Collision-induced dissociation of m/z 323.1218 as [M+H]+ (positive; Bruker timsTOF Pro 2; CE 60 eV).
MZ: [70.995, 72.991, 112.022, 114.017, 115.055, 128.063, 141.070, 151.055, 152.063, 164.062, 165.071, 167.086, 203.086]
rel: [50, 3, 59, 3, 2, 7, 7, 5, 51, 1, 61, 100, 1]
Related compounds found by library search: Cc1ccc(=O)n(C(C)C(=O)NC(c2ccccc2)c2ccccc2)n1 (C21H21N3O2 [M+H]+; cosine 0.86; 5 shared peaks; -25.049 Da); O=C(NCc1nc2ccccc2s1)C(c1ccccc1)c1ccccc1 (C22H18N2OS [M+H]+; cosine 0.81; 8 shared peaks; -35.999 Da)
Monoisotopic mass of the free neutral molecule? 322.1140
Formulas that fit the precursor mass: C11H20ClFN6S (+0.8 ppm), C19H18N2OS (+1.7 ppm), C18H20ClFO2 (+2.9 ppm), C14H24FO3PS (-7.0 ppm); 60 CHNOPSFCl formulas within 10 ppm
Formula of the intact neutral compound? C19H18N2OS
Assign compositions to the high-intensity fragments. 167.086 C13H11+, 165.071 C13H9+, 152.063 C12H8+, 151.055 C12H7+, 112.022 C5H6NS+
Index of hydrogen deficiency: 12
Structure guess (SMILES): Cc1nc(CNC(=O)Cc2ccc(-c3ccccc3)cc2)cs1
